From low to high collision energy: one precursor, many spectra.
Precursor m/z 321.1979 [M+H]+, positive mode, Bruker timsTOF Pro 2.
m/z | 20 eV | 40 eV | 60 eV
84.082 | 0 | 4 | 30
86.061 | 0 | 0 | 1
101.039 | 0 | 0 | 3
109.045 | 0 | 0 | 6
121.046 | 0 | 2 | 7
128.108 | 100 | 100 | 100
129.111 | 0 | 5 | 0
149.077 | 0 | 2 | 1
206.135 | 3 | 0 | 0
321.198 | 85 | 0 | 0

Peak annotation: 128.108 C7H14NO+; 84.082 C5H10N+
What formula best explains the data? C18H25FN2O2
Annotated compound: N-{[1-(4-fluorophenyl)cyclopropyl]methyl}-2-methyl-2-(morpholin-4-yl)propanamide
Structural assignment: CC(C)(C(=O)NCC1(c2ccc(F)cc2)CC1)N1CCOCC1
